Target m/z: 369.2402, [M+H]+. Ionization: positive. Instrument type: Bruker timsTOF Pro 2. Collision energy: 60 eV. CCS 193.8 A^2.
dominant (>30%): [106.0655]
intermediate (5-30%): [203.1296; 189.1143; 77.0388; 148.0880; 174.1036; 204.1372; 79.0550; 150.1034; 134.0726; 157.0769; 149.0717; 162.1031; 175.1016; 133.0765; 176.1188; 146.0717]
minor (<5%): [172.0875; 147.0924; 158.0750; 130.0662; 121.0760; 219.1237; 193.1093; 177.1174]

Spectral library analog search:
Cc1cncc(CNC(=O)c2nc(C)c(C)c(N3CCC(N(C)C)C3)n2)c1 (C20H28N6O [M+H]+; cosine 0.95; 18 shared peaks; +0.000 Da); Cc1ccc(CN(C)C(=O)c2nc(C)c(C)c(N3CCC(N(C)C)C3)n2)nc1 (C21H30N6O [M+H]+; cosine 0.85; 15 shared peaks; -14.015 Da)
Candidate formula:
C20H28N6O
Peak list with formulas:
203.1296 C11H15N4+, 189.1143 C10H13N4+, 174.1036 C10H12N3+, 150.1034 C8H12N3+, 148.0880 C8H10N3+, 106.0655 C7H8N+, 79.0550 C6H7+, 77.0388 C6H5+
Putative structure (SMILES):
Cc1ccncc1CNC(=O)c1nc(C)c(C)c(N2CCC(N(C)C)C2)n1
